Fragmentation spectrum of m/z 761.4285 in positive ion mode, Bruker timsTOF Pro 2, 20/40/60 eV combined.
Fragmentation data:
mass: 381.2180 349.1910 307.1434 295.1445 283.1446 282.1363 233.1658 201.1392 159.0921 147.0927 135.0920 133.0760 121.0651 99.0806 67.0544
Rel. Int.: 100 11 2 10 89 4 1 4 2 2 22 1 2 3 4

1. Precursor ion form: [2M+H]+
2. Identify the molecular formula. C23H28N2O3
3. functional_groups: amide; methoxy; aniline nitrogen; benzene ring
4. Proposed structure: COCC(Nc1ccc2c(c1)N(C(=O)Cc1cccc(OC)c1)CC2)C1CC1
5. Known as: 1-{6-[(1-cyclopropyl-2-methoxyethyl)amino]-2,3-dihydro-1H-indol-1-yl}-2-(3-methoxyphenyl)ethan-1-one
